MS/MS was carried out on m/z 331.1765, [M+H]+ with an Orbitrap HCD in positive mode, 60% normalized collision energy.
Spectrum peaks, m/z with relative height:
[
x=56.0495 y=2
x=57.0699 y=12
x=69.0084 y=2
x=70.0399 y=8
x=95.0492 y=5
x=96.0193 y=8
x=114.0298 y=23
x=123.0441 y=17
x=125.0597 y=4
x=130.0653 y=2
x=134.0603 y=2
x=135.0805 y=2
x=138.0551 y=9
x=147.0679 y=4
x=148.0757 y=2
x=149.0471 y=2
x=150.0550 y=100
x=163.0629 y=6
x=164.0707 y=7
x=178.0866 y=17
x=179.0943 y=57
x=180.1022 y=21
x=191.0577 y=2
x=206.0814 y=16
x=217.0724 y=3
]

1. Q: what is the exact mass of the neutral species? 330.1692
2. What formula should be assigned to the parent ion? C17H23N4O3+
3. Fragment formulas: 206.0814 C11H12NO3+; 180.1022 C10H14NO2+; 179.0943 C10H13NO2+; 178.0866 C10H12NO2+; 150.0550 C8H8NO2+; 138.0551 C7H8NO2+; 123.0441 C7H7O2+; 57.0699 C4H9+
4. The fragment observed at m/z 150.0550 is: C8H8NO2+
5. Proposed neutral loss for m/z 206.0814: C6H11N3
6. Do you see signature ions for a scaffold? 57.0699 = butyl cation
7. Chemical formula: C17H22N4O3
8. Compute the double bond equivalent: 9
9. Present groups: amide; methoxy; benzene ring
10. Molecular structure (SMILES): COc1ccc2c(c1)N(C(=O)c1ncn(C(C)(C)C)n1)CC(C)O2
